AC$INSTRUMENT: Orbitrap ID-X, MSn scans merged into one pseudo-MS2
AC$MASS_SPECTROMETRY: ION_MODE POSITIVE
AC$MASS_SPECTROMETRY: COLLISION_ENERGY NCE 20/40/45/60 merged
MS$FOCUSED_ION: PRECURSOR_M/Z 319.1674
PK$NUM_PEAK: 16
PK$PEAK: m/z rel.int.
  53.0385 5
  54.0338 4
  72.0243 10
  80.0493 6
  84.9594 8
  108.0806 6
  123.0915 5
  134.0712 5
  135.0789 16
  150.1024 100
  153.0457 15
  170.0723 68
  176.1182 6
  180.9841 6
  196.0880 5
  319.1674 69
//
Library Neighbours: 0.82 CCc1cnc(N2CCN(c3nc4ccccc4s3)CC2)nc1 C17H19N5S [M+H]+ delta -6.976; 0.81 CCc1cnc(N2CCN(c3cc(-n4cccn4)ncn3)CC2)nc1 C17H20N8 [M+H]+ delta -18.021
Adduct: [M+H]+
Formula: C15H19FN6O
Precursor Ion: C15H20FN6O+
Fragments: 170.0723 C7H9FN3O+; 153.0457 C7H6FN2O+; 150.1024 C8H12N3+
Smiles: CCc1cnc(N2CCN(c3nc(C)c(F)c(=O)[nH]3)CC2)nc1
